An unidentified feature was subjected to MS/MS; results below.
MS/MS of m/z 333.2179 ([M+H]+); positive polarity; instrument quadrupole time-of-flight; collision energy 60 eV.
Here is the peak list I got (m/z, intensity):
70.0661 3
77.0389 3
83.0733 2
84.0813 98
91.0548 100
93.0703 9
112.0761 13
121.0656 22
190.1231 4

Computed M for [M+H]+: 333.2179 - 1.0073 = 332.2106
19 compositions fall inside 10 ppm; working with C19H28N2O3 (+1.9 ppm; RDBE 7).
Main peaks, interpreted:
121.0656 C8H9O+, loss of C11H20N2O2
112.0761 C6H10NO+, loss of C13H19NO2
93.0703 C7H9+, loss of C12H20N2O3
91.0548 C7H7+, loss of C12H22N2O3; benzyl/tropylium
84.0813 C5H10N+, loss of C14H19NO3
We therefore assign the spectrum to O=C(COc1ccccc1CNCC1(O)CCCC1)N1CCCC1, a compound of formula C19H28N2O3.
